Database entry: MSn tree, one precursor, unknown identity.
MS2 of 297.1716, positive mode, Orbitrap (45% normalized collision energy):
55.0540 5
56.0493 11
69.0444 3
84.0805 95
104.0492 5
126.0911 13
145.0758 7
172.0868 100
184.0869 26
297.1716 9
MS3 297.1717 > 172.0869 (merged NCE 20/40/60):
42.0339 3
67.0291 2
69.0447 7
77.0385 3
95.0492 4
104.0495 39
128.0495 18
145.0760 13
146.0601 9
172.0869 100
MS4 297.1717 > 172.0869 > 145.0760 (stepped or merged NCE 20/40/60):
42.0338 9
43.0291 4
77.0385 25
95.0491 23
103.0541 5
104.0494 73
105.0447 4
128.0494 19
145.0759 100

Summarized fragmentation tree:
C17H21N4O+ -(C7H11NO)-> C10H10N3+ -(CHN)-> C9H9N2+
So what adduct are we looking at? [M+H]+
Provide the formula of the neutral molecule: C17H20N4O
Annotated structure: CC(=O)N1CCC(Nc2cc(-c3ccccc3)ncn2)CC1
Common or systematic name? 1-{4-[(6-phenylpyrimidin-4-yl)amino]piperidin-1-yl}ethan-1-one
